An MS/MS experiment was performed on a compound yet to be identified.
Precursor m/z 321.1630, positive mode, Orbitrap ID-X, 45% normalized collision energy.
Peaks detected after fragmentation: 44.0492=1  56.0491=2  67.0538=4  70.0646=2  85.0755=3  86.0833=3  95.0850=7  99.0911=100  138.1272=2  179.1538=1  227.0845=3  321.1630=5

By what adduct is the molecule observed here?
[M+H]+
Formula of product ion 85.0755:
C4H9N2+
Elemental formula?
C17H24N2O2S
Please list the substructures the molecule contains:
tertiary amine, sulfonamide, benzene ring, piperazine
Name:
1-(cyclohex-3-en-1-ylmethyl)-4-(phenylsulfonyl)piperazine
Any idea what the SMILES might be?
O=S(=O)(c1ccccc1)N1CCN(CC2CC=CCC2)CC1
